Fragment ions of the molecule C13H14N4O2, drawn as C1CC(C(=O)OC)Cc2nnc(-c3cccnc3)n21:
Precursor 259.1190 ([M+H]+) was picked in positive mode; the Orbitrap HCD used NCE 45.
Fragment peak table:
59.0491 6
67.0542 5
68.0494 8
95.0603 13
96.0443 8
105.0447 8
177.0773 3
197.0823 5
199.0979 100
227.0929 3
259.1191 35
